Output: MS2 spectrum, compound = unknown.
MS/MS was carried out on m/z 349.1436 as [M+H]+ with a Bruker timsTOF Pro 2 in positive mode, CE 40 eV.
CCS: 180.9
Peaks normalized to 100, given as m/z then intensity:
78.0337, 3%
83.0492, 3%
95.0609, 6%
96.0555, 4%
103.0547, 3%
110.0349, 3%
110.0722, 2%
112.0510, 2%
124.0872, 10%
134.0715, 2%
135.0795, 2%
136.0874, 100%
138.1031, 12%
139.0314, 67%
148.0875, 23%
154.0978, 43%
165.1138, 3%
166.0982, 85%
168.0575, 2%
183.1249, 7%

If [M+H]+ is correct, the neutral compound is 349.1436 - 1.0073 = 348.1363 Da.
Formula: C17H21ClN4O2, +2.9 ppm, RDBE 9 (one of 82 candidates at 10 ppm).
How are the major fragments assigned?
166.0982 C8H12N3O+, loss of C9H10ClNO
154.0978 C7H12N3O+, loss of C10H10ClNO
148.0875 C8H10N3+, loss of C9H12ClNO2
139.0314 C8H8Cl+, loss of C9H14N4O2
136.0874 C7H10N3+, loss of C10H12ClNO2
Answer: C17H21ClN4O2, Cc1nnc(C2OCCC2CNC(=O)Cc2cccc(C)c2Cl)[nH]1
